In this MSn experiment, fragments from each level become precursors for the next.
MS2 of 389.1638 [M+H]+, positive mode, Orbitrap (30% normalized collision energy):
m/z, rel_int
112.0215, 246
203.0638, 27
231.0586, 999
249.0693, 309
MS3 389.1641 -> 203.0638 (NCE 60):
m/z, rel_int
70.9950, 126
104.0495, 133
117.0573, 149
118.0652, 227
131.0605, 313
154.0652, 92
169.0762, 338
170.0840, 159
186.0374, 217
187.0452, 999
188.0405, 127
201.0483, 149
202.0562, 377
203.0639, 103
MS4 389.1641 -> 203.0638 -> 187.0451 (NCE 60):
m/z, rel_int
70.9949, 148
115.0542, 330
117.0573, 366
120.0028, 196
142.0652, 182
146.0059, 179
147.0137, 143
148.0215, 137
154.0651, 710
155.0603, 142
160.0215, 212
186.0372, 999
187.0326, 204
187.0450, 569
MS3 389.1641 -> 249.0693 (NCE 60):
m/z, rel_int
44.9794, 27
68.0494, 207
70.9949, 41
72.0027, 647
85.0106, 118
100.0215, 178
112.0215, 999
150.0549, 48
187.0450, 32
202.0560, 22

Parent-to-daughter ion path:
C19H25N4O3S+ -(C8H14N2O3)-> C11H11N2S+ -(H2N)-> C11H9NS+
1. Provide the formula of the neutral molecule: C19H24N4O3S
2. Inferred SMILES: COCC(=O)N1CCN(C(=O)c2cccc(NCc3nc(C)cs3)c2)CC1
